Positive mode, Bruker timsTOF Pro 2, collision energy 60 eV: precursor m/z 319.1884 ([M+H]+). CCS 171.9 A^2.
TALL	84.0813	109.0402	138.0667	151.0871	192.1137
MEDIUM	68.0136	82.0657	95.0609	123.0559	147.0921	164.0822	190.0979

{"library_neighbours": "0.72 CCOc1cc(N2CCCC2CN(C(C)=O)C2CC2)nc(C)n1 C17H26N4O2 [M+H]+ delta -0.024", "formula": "C15H22N6O2", "smiles": "CCOc1cc(N2CCCC(n3cc(CO)nn3)C2)nc(C)n1", "name": "{1-[1-(6-ethoxy-2-methylpyrimidin-4-yl)piperidin-3-yl]-1H-1,2,3-triazol-4-yl}methanol"}
